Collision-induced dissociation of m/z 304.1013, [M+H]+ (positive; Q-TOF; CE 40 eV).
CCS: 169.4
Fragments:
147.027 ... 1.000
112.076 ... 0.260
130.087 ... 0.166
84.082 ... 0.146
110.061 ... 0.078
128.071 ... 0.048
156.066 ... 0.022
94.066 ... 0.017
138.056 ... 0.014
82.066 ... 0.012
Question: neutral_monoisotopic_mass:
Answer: 303.0929
Question: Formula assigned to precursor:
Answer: C16H18NO3S+
Question: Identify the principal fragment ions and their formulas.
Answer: 147.027 C9H7S+, 130.087 C6H12NO2+, 112.076 C6H10NO+
Question: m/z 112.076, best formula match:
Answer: C6H10NO+
Question: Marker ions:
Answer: 84.082 = tetrahydropyridinium (piperidine type)
Question: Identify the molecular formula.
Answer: C16H17NO3S
Question: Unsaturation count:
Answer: 9
Question: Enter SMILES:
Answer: C(=O)(Cc1csc2ccccc12)N1CCC(C(=O)O)CC1
Question: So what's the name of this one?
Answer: 1-[2-(1-benzothiophen-3-yl)acetyl]piperidine-4-carboxylic acid
